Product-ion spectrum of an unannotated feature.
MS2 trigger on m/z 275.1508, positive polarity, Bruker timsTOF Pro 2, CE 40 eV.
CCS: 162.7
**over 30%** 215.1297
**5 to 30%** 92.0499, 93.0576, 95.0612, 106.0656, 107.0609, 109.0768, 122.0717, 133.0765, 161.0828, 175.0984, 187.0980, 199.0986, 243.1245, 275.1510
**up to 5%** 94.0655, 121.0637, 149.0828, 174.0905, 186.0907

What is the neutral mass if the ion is [M+H]+? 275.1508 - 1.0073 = 274.1435 Da.
Within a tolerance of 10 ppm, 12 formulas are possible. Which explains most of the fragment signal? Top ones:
C14H18N4O2 +2.0 ppm, 100%
C11H19FN4O3 -2.2 ppm, 70%
C9H18F4N4O +6.7 ppm, 53%
The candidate C14H18N4O2 wins on explained fragment intensity; error +2.0 ppm, RDBE 8.
Working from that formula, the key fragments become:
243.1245 C13H15N4O+, loss of methanol (CH4O)
215.1297 C12H15N4+, loss of C2H4O2
199.0986 C11H11N4+, loss of C3H8O2
175.0984 C9H11N4+, loss of C5H8O2
161.0828 C8H9N4+, loss of C6H10O2
122.0717 C6H8N3+, loss of C8H11NO2
107.0609 C6H7N2+, loss of C8H12N2O2
The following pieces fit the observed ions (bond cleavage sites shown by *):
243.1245 *C(=O)C1CCc2nnc(-c3cccn3C)n2CC1
215.1297 *C1CCc2nnc(-c3cccn3C)n2CC1
199.0986 *C1CCc2nnc(-c3cccn3*)n2CC1
Best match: methyl 3-(1-methyl-1H-pyrrol-2-yl)-5H,6H,7H,8H,9H-[1,2,4]triazolo[4,3-a]azepine-7-carboxylate (C14H18N4O2), SMILES n1(C)cccc1-c1nnc2n1CCC(C(=O)OC)CC2
